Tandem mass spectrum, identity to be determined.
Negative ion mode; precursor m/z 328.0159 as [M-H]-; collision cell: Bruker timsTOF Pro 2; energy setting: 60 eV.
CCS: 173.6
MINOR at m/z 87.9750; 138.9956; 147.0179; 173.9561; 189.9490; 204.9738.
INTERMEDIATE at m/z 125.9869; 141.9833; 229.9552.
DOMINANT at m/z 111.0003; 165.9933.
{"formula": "C12H12ClN3O4S", "groups": "methoxy; aniline nitrogen; sulfonamide; benzene ring; aryl chloride", "smiles": "COc1ccc(S(=O)(=O)Nc2noc(C3CC3)n2)cc1Cl"}
